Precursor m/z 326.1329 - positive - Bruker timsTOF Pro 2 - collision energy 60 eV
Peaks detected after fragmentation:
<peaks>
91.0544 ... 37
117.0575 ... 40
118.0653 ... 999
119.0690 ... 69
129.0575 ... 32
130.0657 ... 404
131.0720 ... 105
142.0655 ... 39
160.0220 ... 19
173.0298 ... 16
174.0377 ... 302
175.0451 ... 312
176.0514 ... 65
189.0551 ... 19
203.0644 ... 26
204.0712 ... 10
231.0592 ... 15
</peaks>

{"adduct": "[M+H]+", "neutral_mass": "325.1249", "precursor_ion": "C18H20N3OS+", "fragments": "175.0451 C10H9NS+, 174.0377 C10H8NS+, 91.0544 C7H7+", "formula": "C18H19N3OS", "rdbe": "11", "groups": "amide; nitrile; pyridine; thiophene", "smiles": "Cc1cnccc1-c1ccc(C(=O)NCC2(C#N)CCCC2)s1"}
